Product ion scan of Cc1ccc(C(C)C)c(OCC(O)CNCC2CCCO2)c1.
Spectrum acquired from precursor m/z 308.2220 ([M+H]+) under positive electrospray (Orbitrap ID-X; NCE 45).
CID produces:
ProductMz:
43.0179 57.0699 67.0542 70.0651 74.0600 85.0648 114.0914 140.1071 147.0806 158.1177 189.1276 308.2226
Rel. Int.:
211 159 302 793 154 999 601 401 617 575 505 290
ann:
[C2H3O+] [C4H9+] [C5H7+] [C4H8N+] [C3H8NO+] [C5H9O+] [C6H12NO+] [C8H14NO+] [C10H11O+] [C8H16NO2+] [C13H17O+] [C18H30NO3+]
